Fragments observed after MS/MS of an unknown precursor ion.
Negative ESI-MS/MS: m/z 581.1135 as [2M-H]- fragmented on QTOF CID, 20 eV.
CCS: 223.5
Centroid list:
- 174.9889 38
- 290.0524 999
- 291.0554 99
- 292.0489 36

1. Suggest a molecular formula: C11H17NO4S2
2. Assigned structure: Cc1cc(C)c(S(=O)(=O)N(CC(=O)O)C(C)C)s1
3. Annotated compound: 2-[N-(propan-2-yl)-3,5-dimethylthiophene-2-sulfonamido]acetic acid
